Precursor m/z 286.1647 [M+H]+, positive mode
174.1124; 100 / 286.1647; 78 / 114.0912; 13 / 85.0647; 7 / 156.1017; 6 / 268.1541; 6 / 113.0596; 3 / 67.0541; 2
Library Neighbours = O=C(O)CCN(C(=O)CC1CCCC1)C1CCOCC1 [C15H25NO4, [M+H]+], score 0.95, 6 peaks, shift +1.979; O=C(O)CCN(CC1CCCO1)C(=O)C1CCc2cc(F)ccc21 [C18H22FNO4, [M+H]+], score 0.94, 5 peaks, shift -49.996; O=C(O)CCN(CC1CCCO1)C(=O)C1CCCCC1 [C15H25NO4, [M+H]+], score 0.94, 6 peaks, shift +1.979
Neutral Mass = 285.1576
Candidate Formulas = C12H25F2NO2S (+0.1 ppm), C14H23NO5 (-0.7 ppm), C10H19F4N5 (-0.8 ppm), C8H24N5O4P (+2.9 ppm), C11H24FNO6 (-4.7 ppm); 8 CHNOPSFCl formulas within 5 ppm
Formula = C14H23NO5
Precursor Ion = C14H24NO5+
Fragments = 268.1541 C14H22NO4+; 174.1124 C8H16NO3+; 156.1017 C8H14NO2+; 114.0912 C6H12NO+; 85.0647 C5H9O+
Smiles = O=C(O)CCN(CC1CCCO1)C(=O)C1CCCOC1
Instrument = Orbitrap ID-X
Collision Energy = 20% (normalized)
